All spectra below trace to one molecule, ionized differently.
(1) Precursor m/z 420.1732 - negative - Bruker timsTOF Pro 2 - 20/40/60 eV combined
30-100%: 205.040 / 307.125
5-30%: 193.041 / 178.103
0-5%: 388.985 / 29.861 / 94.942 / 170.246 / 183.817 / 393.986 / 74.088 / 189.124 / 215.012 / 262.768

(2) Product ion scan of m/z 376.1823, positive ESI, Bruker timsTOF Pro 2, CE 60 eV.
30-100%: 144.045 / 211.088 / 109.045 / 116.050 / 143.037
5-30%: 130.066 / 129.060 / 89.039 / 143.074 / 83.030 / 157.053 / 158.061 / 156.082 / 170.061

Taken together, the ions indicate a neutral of 375.1750 from 420.1732 as [M+HCOO]-; 375.1750 from 376.1823 as [M+H]+.
formula: C23H22FN3O
fragments: from the [M+H]+ precursor, 211.088 C13H11N2O+; 144.045 C9H6NO+; 143.037 C9H5NO+; 109.045 C7H6F+; 89.039 C7H5+
smiles: N#CCCCn1cc(C(=O)N(Cc2ccc(F)cc2)C2CC2)c2ccccc21
